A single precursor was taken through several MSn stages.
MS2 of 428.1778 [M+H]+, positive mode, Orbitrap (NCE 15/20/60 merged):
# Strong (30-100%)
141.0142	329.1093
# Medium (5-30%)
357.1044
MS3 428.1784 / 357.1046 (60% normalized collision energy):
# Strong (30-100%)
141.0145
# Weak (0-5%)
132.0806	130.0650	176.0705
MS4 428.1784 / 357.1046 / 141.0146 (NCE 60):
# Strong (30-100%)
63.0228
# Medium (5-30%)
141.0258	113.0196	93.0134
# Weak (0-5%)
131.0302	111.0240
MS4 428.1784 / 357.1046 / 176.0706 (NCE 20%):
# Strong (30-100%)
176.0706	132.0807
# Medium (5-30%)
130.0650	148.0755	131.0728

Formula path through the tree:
C23H24F2N3O3+, minus C4H9N gives C19H15F2N2O3+, minus C12H12N2O2 gives C7H3F2O+
State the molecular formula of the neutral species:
C23H23F2N3O3
Please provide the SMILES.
CC(=O)Nc1ccc2c(c1)CN(C(=O)c1c(F)cccc1F)C(C(=O)N1CCCC1)C2
Compound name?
N-[2-(2,6-DIFLUOROBENZOYL)-3-(PYRROLIDINE-1-CARBONYL)-1,2,3,4-TETRAHYDROISOQUINOLIN-7-YL]ACETAMIDE
